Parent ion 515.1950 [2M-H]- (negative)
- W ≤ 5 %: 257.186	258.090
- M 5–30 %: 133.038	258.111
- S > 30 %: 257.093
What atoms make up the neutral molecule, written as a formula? C14H14N2O3
Top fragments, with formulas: 257.093 C14H13N2O3-
Instrument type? Bruker timsTOF Pro 2
Energy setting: 40 eV
Collision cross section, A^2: 229.7
